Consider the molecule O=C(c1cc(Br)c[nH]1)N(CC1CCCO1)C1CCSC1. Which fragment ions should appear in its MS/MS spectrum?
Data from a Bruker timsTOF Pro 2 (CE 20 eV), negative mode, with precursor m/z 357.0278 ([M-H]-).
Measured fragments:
intense | 323.0387 / 357.0274
moderate | 271.0088 / 238.9812 / 324.0477
